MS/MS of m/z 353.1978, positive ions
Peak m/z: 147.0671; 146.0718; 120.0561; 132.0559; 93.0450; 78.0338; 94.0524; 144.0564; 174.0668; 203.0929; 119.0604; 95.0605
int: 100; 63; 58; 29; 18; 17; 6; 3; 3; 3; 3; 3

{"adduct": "[M+H]+", "candidate_formulas": "C20H24N4O2 (+1.7 ppm), C19H28O6 (+5.5 ppm), C17H30F2O3S (+6.1 ppm), C17H28N4O2S (-7.9 ppm); 42 CHNOPSFCl formulas within 10 ppm", "formula": "C20H24N4O2", "smiles": "N(Cc1nnc2ccccn12)C(=O)C(C)Oc1cccc(C(C)(C)C)c1", "instrument": "Bruker timsTOF Pro 2", "collision_energy": "60 eV", "ccs": "186.8"}
